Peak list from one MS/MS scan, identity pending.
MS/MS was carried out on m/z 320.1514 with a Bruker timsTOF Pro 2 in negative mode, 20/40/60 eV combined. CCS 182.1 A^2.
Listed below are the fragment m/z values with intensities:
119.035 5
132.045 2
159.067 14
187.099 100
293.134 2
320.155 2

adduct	[M-H]-
formula	C18H19N5O
smiles	c1cccc(C(=O)NCC2CCCN(c3nccnc3C#N)C2)c1
